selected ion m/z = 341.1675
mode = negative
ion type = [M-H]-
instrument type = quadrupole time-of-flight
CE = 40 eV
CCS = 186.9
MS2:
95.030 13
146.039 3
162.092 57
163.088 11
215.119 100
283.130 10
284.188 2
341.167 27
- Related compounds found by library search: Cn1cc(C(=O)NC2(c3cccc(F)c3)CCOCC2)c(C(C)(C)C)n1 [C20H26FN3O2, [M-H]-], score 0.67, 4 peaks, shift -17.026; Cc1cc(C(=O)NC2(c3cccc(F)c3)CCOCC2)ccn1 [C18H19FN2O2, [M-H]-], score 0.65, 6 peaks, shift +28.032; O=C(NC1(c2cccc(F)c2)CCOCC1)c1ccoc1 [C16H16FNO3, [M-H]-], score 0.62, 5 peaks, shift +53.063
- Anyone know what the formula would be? C20H23FN2O2
- Fragment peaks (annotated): 215.119 C13H15N2O-; 162.092 C10H12NO-; 95.030 C6H4F-
- Output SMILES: CN(C)c1cccc(C(=O)NC2(c3cccc(F)c3)CCOCC2)c1
